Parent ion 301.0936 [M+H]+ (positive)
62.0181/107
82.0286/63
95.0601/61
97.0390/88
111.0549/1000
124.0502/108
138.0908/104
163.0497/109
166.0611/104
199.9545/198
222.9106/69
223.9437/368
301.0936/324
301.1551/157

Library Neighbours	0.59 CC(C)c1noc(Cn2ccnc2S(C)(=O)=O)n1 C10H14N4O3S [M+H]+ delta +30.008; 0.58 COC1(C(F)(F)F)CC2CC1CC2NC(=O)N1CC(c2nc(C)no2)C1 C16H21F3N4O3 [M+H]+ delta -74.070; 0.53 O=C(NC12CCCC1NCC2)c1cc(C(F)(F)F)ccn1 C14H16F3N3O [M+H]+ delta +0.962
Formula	C14H12N4O4
Fragments	166.0611 C7H8N3O2+, 163.0497 C8H7N2O2+, 124.0502 C5H6N3O+, 111.0549 C5H7N2O+, 97.0390 C4H5N2O+, 95.0601 C5H7N2+, 82.0286 C4H4NO+
Groups	amide, furan
Smiles	Cc1noc(C2CN(C(=O)c3cc(-c4ccco4)on3)C2)n1
Instrument	Orbitrap ID-X
Collision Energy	20% (normalized)
